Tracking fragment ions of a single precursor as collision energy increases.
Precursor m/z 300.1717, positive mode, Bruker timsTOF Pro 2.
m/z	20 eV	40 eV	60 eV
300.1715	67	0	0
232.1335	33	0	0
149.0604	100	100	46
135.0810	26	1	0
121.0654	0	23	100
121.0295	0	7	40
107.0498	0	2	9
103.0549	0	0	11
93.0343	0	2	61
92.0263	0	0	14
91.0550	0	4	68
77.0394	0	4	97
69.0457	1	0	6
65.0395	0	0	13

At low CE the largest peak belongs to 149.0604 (C9H9O2+); by high CE, 121.0654 (C8H9O+) is largest.
ADDUCT: [M+H]+
FRAGMENTS: 232.1335 C14H18NO2+; 149.0604 C9H9O2+; 121.0654 C8H9O+; 121.0295 C7H5O2+; 103.0549 C8H7+; 93.0343 C6H5O+; 91.0550 C7H7+; 77.0394 C6H5+
FORMULA: C17H21N3O2
SMILES: c1cncn1C1CCN(C(=O)c2cccc(OCC)c2)CC1
